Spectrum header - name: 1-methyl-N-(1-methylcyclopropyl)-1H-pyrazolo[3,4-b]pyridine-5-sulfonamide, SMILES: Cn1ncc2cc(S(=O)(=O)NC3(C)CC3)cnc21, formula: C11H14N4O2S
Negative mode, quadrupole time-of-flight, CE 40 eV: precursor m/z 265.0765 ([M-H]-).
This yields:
tall [> 30 %]: 132.0561 [C7H6N3-]
medium [5–30 %]: 157.0507, 158.0720, 171.0675, 196.0184 [C7H6N3O2S-]
short [≤ 5 %]: 77.9652 [NO2S-], 131.0487, 178.0066 [C7H4N3OS-]
Ion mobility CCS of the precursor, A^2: 159.5
